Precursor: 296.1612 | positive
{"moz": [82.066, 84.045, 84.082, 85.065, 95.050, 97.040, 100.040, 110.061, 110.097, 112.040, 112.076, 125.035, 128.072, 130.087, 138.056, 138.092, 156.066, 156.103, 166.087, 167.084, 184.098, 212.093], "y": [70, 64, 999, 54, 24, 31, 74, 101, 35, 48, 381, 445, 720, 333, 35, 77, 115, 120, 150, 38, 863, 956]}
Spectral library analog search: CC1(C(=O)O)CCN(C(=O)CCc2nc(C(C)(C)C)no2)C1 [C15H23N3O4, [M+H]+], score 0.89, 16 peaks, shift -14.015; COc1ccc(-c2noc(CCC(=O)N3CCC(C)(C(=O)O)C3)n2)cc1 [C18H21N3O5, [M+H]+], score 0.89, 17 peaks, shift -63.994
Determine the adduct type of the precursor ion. [M+H]+
Elemental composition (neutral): C14H21N3O4
Which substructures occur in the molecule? carboxylic acid; amide; pyrrolidine
Structure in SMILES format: CC(C)c1noc(CCC(=O)N2CCC(C)(C(=O)O)C2)n1
Which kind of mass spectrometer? Bruker timsTOF Pro 2
Energy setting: 40 eV
CCS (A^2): 170.9
